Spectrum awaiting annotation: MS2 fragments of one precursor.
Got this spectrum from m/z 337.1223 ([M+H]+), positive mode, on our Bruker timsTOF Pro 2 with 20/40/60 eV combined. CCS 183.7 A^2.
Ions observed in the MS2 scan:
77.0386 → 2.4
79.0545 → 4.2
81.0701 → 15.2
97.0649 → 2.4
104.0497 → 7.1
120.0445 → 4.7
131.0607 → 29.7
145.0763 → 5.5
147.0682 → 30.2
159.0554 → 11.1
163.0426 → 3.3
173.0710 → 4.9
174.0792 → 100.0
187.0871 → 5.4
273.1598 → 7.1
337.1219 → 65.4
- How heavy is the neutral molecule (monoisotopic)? 336.1144
- What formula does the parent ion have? C16H21N2O4S+
- What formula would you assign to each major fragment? 174.0792 C10H10N2O+, 131.0607 C8H7N2+, 81.0701 C6H9+
- What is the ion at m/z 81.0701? C6H9+
- Single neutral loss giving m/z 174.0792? C6H11O3S
- Can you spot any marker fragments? 77.0386 = phenyl
- Predicted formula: C16H20N2O4S
- How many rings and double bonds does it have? 8
- Anyone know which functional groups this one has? aniline nitrogen; sulfonamide; benzene ring
- Annotated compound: N-[3-(5-methyl-1,3-oxazol-2-yl)phenyl]-1-(oxan-2-yl)methanesulfonamide
- SMILES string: Cc1cnc(-c2cccc(NS(=O)(=O)CC3CCCCO3)c2)o1
